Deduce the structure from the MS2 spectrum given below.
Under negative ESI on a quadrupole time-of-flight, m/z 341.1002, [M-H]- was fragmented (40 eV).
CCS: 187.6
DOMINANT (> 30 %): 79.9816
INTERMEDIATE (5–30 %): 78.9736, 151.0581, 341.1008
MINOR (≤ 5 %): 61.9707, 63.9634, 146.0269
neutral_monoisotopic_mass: 342.1072
Which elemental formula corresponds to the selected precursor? C15H21N2O3S2-
Major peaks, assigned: 151.0581 C9H11S-; 79.9816 H2NO2S-; 78.9736 HNO2S-; 61.9707 NOS-
Ion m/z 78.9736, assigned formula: HNO2S-
Mass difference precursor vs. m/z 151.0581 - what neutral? C6H10N2O3S
State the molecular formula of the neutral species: C15H22N2O3S2
DBE: 6
Please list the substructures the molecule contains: amide; sulfonamide; piperidine; thiophene
In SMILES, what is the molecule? CC1CCc2c(C(=O)N3CCC(S(N)(=O)=O)CC3)csc2C1
Best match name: 1-(6-methyl-4,5,6,7-tetrahydro-1-benzothiophene-3-carbonyl)piperidine-4-sulfonamide
